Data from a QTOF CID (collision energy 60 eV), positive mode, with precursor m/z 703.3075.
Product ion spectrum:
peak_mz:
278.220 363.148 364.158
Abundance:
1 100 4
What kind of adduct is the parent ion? [2M+Na]+
Which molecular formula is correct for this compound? C20H21FN2O2
Peak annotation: 363.148 C20H21FN2NaO2+
